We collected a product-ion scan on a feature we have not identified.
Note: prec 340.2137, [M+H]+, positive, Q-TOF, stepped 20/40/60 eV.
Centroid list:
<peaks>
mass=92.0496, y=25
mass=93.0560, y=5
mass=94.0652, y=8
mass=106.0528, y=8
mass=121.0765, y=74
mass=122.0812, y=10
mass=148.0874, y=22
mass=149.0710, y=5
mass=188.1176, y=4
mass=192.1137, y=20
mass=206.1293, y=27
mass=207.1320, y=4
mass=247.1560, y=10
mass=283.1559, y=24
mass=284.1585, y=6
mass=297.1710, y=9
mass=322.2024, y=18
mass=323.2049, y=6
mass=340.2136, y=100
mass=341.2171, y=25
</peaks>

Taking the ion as [M+H]+, the neutral mass is 340.2137 - 1.0073 = 339.2064 Da.
Mass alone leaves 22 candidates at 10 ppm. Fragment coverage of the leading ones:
C19H25N5O +1.5 ppm, 75%
C16H26FN5O2 -1.9 ppm, 64%
C17H30N3O2P -3.4 ppm, 61%
C16H29N5OS -8.4 ppm, 64%
Top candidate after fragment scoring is C19H25N5O at +1.5 ppm with RDBE 10.
Consistent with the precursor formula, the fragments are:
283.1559 C16H19N4O+, loss of C3H7N
206.1293 C11H16N3O+, loss of C8H10N2
148.0874 C8H10N3+, loss of C11H16N2O
121.0765 C7H9N2+, loss of C12H17N3O
92.0496 C6H6N+, loss of C13H20N4O
Solution: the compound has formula C19H25N5O and SMILES CC1CN(Cc2cccnc2)CCN1C(=O)c1cc(N(C)C)ccn1.
